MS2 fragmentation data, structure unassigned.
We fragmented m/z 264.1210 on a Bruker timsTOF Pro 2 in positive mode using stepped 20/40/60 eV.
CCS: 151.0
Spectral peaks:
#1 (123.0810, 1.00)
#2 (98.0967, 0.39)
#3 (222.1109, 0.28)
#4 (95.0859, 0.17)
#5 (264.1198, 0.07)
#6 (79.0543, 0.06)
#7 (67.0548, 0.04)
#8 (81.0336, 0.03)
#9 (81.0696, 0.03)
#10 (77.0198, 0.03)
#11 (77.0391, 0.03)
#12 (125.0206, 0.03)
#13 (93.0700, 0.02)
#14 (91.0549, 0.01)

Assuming [M+H-H2O]+, subtracting the adduct gives 264.1210 + 17.0033 = 281.1243 Da for the neutral.
Of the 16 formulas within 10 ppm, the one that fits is C12H18F3NO3 (+1.5 ppm, RDBE 3).
Subformula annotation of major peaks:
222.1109 C10H15F3NO+, loss of C2H2O
123.0810 C8H11O+, loss of C4H6F3NO
98.0967 C6H12N+, loss of C6H5F3O2
95.0859 C7H11+, loss of C5H6F3NO2
81.0696 C6H9+, loss of C6H8F3NO2
81.0336 C5H5O+, loss of C7H12F3NO
79.0543 C6H7+, loss of C6H10F3NO2
77.0198 C3H3F2+, loss of C9H14FNO2
67.0548 C5H7+, loss of C7H10F3NO2
Each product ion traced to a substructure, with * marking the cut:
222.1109 *C1(NC(=O)CCC(F)(F)F)CCCCC1
123.0810 *C(=O)CC1(*)CCCCC1
98.0967 *NC1(*)CCCCC1
95.0859 *CC1(*)CCCCC1
Answer: C12H18F3NO3, O=C(O)CC1(NC(=O)CCC(F)(F)F)CCCCC1
